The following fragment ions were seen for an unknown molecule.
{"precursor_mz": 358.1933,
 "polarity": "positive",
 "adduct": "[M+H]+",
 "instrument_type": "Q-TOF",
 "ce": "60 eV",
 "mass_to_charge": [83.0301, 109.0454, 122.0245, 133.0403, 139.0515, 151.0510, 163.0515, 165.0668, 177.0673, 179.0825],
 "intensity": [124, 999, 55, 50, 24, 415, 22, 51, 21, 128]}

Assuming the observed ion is [M+H]+, M is 358.1933 - 1.0073 = 357.1860 Da.
47 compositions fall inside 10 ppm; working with C20H24FN3O2 (+2.2 ppm; RDBE 10).
Consistent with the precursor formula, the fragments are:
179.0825 C9H11N2O2+, loss of C11H14FN
165.0668 C8H9N2O2+, loss of C12H16FN
151.0510 C7H7N2O2+, loss of C13H18FN
122.0245 C6H4NO2+, loss of C14H21FN2
109.0454 C7H6F+, loss of C13H19N3O2; fluorobenzyl
Observed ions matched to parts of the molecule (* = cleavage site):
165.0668 *N(*)c1ccc(C(=O)OCC)cn1
122.0245 *OC(=O)c1ccc(*)nc1
109.0454 *Cc1ccc(F)cc1
This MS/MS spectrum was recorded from O(CC)C(=O)c1ccc(N2CCCN(Cc3ccc(F)cc3)CC2)nc1, which has the formula C20H24FN3O2.
